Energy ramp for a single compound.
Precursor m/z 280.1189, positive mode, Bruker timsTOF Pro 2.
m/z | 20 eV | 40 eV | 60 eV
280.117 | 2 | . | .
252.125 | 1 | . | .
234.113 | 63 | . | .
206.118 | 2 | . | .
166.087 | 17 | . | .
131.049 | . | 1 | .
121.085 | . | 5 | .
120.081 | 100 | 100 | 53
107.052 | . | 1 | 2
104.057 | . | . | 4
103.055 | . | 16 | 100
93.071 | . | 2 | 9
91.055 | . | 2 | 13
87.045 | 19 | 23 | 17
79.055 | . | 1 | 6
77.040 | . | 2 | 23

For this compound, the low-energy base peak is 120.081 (C8H10N+) and the high-energy base peak is 103.055 (C8H7+).
- Note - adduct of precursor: [M+H]+
- Fragmentation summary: 234.113 C13H16NO3+; 166.087 C9H12NO2+; 120.081 C8H10N+; 103.055 C8H7+; 91.055 C7H7+; 87.045 C4H7O2+; 77.040 C6H5+
- Elemental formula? C14H17NO5
- Propose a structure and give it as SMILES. O=C(O)C(Cc1ccccc1)NC(=O)C1COCCO1
